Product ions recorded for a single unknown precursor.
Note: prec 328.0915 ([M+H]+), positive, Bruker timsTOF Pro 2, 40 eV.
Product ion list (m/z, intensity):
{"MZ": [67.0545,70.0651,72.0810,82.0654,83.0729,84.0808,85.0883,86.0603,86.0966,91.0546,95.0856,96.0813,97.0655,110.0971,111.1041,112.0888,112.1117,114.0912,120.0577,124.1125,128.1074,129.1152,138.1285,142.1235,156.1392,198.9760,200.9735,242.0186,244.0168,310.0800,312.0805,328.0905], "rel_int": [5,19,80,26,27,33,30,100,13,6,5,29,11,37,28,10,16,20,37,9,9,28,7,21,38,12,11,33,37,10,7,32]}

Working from [M+H]+: M = 328.0915 - 1.0073 = 327.0842 Da.
Allowing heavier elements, C15H22BrNO2 fits at +2.5 ppm (RDBE 5).
Fragment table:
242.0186 C10H13BrNO+, loss of C5H10O
156.1392 C9H18NO+, loss of C6H5BrO
120.0577 C8H8O+, loss of C7H15BrNO
110.0971 C7H12N+, loss of C8H11BrO2
96.0813 C6H10N+, loss of C9H13BrO2
86.0603 C4H8NO+, loss of C11H15BrO
85.0883 C5H11N+, loss of C10H12BrO2
84.0808 C5H10N+, loss of C10H13BrO2; tetrahydropyridinium (piperidine type)
72.0810 C4H10N+, loss of C11H13BrO2
Fragment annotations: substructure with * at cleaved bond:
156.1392 *CCN1CCCC(C(C)O)C1
120.0577 *CCOc1ccccc1*
96.0813 *CN1CCCC(*)C1
85.0883 *C1CCCN(*)C1
Formula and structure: C15H22BrNO2; CC(O)C1CCCN(CCOc2ccccc2Br)C1
